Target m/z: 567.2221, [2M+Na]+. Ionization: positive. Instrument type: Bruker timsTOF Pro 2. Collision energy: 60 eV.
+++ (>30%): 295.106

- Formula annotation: C15H16N2O3
- For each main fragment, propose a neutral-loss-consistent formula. 295.106 C15H16N2NaO3+
